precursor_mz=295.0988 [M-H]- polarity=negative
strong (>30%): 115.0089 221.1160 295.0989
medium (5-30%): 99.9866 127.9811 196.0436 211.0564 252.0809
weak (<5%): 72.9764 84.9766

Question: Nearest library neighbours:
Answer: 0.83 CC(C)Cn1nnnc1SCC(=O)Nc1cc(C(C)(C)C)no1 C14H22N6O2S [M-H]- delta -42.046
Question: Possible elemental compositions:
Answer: C11H16N6O2S (+1.8 ppm), C9H18FN4O4P (+3.7 ppm), C14H18FN2O2P (-9.8 ppm); 39 CHNOPSFCl formulas within 10 ppm
Question: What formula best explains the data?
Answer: C11H16N6O2S
Question: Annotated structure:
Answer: c1(SCC(=O)Nc2cc(C(C)(C)C)no2)nnnn1C
Question: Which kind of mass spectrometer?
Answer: Bruker timsTOF Pro 2
Question: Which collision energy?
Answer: 20 eV
Question: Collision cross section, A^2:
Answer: 171.9
